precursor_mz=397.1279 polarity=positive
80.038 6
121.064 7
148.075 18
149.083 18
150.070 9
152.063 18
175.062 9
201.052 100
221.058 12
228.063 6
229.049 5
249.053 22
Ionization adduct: [M+H]+
What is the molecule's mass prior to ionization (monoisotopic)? 396.1198
What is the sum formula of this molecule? C21H15F3N4O
Label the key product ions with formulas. 249.053 C14H8F3O+; 221.058 C13H8F3+; 201.052 C13H7F2+; 175.062 C8H7N4O+
In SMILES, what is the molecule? Cc1nc2ccc(NC(=O)c3ccccc3-c3ccc(C(F)(F)F)cc3)cn2n1
Instrument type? Bruker timsTOF Pro 2
Which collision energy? 60 eV
CCS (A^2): 188.2
